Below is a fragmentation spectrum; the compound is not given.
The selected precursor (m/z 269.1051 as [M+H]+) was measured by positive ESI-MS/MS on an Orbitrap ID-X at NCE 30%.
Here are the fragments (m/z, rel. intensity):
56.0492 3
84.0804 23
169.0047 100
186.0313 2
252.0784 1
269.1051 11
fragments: 169.0047 C8H6ClO2+; 84.0804 C5H10N+
formula: C13H17ClN2O2
rdbe: 6
groups: amide; methoxy; secondary amine; benzene ring; piperidine; aryl chloride
smiles: COc1cc(Cl)ccc1C(=O)NC1CCNCC1
